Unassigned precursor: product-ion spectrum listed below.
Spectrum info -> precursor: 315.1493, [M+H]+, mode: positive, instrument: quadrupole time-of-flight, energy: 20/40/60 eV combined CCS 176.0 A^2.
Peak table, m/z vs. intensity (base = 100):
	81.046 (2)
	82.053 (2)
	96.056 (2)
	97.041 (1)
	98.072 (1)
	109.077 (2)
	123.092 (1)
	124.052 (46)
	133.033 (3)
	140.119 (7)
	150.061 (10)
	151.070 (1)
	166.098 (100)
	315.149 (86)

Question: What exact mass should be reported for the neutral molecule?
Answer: 314.1413
Question: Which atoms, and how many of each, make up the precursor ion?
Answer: C13H23N4O3S+
Question: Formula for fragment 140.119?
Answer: C7H14N3+
Question: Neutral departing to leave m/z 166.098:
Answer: C5H11NO2S
Question: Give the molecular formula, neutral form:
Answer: C13H22N4O3S
Question: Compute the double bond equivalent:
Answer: 5
Question: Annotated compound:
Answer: 1-(3-methyl-1,1-dioxo-1lambda6-thiolan-3-yl)-3-[1-methyl-3-(propan-2-yl)-1H-pyrazol-4-yl]urea
Question: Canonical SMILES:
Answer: CC(C)c1nn(C)cc1NC(=O)NC1(C)CCS(=O)(=O)C1
